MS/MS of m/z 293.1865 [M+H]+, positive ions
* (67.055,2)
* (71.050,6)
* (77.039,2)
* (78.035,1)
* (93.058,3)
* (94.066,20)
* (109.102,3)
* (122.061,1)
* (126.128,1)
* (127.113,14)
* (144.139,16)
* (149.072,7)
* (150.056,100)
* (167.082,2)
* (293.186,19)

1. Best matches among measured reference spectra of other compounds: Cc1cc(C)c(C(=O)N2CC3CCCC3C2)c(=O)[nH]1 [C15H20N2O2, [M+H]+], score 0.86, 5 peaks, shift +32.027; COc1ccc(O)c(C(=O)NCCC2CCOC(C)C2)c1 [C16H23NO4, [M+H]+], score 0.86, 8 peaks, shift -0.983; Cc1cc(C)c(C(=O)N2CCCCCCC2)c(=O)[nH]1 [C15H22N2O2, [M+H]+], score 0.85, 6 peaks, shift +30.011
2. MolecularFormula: C16H24N2O3
3. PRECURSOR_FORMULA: C16H25N2O3+
4. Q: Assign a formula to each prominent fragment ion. 150.056 C8H8NO2+, 149.072 C8H9N2O+, 144.139 C8H18NO+, 127.113 C8H15O+, 94.066 C6H8N+
5. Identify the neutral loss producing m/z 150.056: C8H17NO
6. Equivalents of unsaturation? 6
7. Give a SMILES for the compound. Cc1cc(C)c(C(=O)NC(C)CCC2CCCO2)c(=O)[nH]1
8. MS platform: Bruker timsTOF Pro 2
9. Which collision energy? 20/40/60 eV combined
10. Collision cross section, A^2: 169.2
